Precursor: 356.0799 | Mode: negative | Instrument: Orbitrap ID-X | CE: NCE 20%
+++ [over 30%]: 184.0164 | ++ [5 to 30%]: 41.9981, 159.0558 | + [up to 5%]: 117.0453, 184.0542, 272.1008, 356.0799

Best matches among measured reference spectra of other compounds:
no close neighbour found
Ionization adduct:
[M-H]-
Which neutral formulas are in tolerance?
C18H16ClN3O3 (-2.4 ppm), C10H13FN9O3P (+2.5 ppm), C16H15ClF3N3O (+4.5 ppm); 52 CHNOPSFCl formulas within 5 ppm
What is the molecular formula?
C18H16ClN3O3
Major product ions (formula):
184.0164 C8H7ClNO2-; 159.0558 C9H7N2O-; 41.9981 CNO-
What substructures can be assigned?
amide; methoxy; benzene ring; aryl chloride
Best-matching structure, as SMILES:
COc1cc(Cl)cc(C(=O)NCCc2nnc(-c3ccccc3)o2)c1
